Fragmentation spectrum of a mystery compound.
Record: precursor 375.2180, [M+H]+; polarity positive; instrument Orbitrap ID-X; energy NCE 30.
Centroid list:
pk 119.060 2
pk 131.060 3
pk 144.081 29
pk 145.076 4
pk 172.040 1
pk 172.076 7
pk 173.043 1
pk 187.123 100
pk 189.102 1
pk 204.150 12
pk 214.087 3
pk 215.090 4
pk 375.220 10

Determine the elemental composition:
C23H26N4O
Chemical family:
Indoles and derivatives
Which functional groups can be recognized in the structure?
amide; benzene ring; indole; imidazole
Structure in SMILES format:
c1c(CC(=O)NC(CC(C)C)c2nc3ccccc3[nH]2)c2ccccc2n1C
